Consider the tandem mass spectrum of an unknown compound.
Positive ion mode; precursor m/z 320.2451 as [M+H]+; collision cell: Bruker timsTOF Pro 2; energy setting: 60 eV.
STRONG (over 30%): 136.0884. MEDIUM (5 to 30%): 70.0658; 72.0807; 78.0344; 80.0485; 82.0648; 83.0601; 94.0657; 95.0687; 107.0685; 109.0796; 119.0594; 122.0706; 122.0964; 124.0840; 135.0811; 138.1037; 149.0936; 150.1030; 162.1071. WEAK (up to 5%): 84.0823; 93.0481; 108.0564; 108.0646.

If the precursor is [M+H]+, then M = 320.2451 - 1.0073 = 319.2378 Da.
Within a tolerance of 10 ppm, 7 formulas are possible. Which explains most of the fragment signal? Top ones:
C14H30FN5O2 -1.7 ppm, 59%
C17H29N5O +1.9 ppm, 81%
C15H34N3O2P -3.3 ppm, 46%
C16H34ClN3O -3.8 ppm, 36%
Formula C17H29N5O matches the most product ion signal (+1.9 ppm, 6 rings plus double bonds).
Peak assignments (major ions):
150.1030 C8H12N3+, loss of C9H18N2O
138.1037 C7H12N3+, loss of C10H18N2O
136.0884 C7H10N3+, loss of C10H20N2O
122.0706 C6H8N3+, loss of C11H22N2O
119.0594 C7H7N2+, loss of C10H23N3O
80.0485 C5H6N+, loss of C12H24N4O
72.0807 C4H10N+, loss of C13H20N4O
The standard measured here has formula C17H29N5O and structure CC1CN(Cc2cnc(N3CCN(C)CC3)nc2)C(C)(C)CO1.
